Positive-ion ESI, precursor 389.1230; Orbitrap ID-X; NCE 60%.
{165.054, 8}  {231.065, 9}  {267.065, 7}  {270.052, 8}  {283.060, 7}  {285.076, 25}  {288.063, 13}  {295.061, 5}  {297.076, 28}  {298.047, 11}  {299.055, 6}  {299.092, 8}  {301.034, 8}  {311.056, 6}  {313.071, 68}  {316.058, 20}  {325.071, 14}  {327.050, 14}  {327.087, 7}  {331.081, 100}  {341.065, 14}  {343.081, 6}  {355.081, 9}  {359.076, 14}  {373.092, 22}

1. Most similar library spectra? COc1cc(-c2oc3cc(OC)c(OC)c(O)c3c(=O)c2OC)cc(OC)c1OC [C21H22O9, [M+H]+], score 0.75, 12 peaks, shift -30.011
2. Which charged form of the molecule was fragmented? [M+H]+
3. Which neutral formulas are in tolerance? C20H20O8 (-0.2 ppm), C15H21ClN4O6 (+2.0 ppm), C10H17F4N8O2P (+2.3 ppm); 82 CHNOPSFCl formulas within 5 ppm
4. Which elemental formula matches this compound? C20H20O8
5. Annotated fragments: 331.081 C17H15O7+, 313.071 C17H13O6+, 297.076 C17H13O5+
6. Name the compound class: Phenylpropanoids and polyketides / Flavonoids
7. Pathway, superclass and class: Shikimates and Phenylpropanoids > Flavonoids > Flavonols
8. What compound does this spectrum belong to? Artemetin
9. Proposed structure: COc1ccc(-c2oc3cc(OC)c(OC)c(O)c3c(=O)c2OC)cc1OC
10. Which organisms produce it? Artemisia annua, Achillea collina, Vitex rotundifolia, Vitex negundo and others
